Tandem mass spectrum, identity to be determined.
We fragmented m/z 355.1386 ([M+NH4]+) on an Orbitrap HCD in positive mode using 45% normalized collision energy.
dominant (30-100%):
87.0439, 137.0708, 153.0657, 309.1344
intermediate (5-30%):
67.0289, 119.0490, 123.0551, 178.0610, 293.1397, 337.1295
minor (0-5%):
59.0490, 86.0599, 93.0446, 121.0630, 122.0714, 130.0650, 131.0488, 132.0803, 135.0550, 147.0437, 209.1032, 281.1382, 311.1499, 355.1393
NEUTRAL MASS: 337.1038
PRECURSOR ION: C16H18F3N4O2+
FORMULA: C16H14F3N3O2
RDBE: 10
SMILES: CC(C(=O)N1Cc2ccccc2C1)n1nc(C(F)(F)F)ccc1=O
